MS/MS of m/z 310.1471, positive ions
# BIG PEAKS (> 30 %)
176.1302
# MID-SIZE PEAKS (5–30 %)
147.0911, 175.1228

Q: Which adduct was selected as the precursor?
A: [M+H]+
Q: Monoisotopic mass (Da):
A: 309.1401
Q: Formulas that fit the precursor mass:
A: C14H17F2N5O (-0.9 ppm), C9H23N7OS2 (-2.4 ppm), C16H21ClFN3 (-3.2 ppm), C13H21F2NO5 (+3.4 ppm), C11H18F3N5O2 (-4.6 ppm); 14 CHNOPSFCl formulas within 5 ppm
Q: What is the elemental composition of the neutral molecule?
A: C14H17F2N5O
Q: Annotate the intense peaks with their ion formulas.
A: 175.1228 C11H15N2+, 147.0911 C9H11N2+
Q: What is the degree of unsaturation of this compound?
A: 8
Q: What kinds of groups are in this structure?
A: pyridine; pyrrolidine
Q: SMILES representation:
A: Cc1cc(CNc2nnc(C(F)F)o2)cc(N2CCCC2)n1
Q: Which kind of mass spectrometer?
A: Orbitrap ID-X
Q: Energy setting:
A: 45% (normalized)
